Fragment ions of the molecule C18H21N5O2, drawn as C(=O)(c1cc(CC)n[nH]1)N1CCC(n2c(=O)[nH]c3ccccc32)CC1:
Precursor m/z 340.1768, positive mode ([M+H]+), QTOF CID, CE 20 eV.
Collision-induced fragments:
+++ [> 30 %]: 218.129 [C12H16N3O+] 340.177 [C18H22N5O2+]
++ [5–30 %]: 123.056 [C6H7N2O+] 152.082 [C7H10N3O+] 206.129 [C11H16N3O+]
+ [≤ 5 %]: 201.105
Ion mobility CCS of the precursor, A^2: 184.1
